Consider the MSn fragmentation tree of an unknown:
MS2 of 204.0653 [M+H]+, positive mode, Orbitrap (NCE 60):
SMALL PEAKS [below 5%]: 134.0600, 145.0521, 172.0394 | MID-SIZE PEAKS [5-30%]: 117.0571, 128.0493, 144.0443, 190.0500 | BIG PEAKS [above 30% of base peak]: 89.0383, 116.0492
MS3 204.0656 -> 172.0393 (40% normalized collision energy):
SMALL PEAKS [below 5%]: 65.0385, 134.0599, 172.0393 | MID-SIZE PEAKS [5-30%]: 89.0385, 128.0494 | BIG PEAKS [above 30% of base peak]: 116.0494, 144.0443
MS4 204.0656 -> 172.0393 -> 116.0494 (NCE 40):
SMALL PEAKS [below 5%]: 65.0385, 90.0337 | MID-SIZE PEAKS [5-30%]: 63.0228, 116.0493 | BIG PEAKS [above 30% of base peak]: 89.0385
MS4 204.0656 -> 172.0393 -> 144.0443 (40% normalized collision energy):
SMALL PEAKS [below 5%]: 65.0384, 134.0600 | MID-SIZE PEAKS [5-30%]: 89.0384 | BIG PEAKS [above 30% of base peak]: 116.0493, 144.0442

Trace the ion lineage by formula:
C11H10NO3+ -(CH4O)-> C10H6NO2+ -(C2O2)-> C8H6N+
C11H10NO3+ -(CH4O)-> C10H6NO2+ -(CO)-> C9H6NO+
Neutral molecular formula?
C11H9NO3
Annotated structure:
COc1c(C(=O)O)cnc2ccccc12
